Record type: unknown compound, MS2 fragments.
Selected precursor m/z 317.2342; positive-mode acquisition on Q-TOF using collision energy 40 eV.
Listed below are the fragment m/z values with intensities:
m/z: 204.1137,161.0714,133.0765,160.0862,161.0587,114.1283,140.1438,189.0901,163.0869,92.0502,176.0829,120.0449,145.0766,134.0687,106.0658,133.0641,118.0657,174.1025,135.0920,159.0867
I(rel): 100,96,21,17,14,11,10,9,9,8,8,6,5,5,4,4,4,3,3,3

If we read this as [M+H]+, the neutral should be 317.2342 - 1.0073 = 316.2269 Da.
We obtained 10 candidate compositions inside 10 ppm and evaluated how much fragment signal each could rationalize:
C18H28N4O +1.9 ppm, 92%
C8H26F2N10O +3.2 ppm, 34%
C11H25FN10 +6.8 ppm, 13%
C8H26F2N10O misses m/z 140.1438; C18H28N4O gets it as C9H18N+.
Best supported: C18H28N4O, mass error +1.9 ppm, RDBE 7.
Proposed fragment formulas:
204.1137 C11H14N3O+, loss of C7H15N
161.0714 C9H9N2O+, loss of C9H20N2
161.0587 C8H7N3O+, loss of C10H22N
160.0862 C9H10N3+, loss of C9H19NO
133.0765 C8H9N2+, loss of C10H20N2O
Here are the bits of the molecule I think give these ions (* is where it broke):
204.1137 *CCNC(=O)c1cnc(C)nc1C1CC1
161.0714 *C(=O)c1cnc(C)nc1C1CC1
161.0587 *NC(=O)c1cnc(*)nc1C1CC1
133.0765 *c1cnc(C)nc1C1CC1
Answer: C18H28N4O, Cc1ncc(C(=O)NCCN2CCCC(C)(C)C2)c(C2CC2)n1
